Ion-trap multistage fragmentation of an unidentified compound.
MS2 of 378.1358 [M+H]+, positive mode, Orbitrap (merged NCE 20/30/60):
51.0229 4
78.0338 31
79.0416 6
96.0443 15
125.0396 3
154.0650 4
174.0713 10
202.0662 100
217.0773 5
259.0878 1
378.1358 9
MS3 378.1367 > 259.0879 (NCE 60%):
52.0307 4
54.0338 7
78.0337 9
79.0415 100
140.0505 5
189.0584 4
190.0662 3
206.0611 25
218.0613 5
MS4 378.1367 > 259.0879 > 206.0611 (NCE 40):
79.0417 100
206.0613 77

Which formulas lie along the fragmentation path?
C20H17FN5O2+ -(C6H5N3)-> C14H12FN2O2+
Q: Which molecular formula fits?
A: C20H16FN5O2
Q: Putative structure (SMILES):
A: C(C(=O)NCc1ccc(Oc2cccnc2)c(F)c1)n1nnc2ccccc21
